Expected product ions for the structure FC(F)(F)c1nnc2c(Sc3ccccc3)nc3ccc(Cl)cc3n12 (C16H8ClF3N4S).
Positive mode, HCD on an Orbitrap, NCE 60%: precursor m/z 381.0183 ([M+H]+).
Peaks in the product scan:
68.9944	50
95.0489	96
109.0104	83
155.9668	62
177.0089	62
182.9779	35
207.9733	76
249.0040	35
251.0515	31
253.0405	100
259.0097	23
271.0099	83
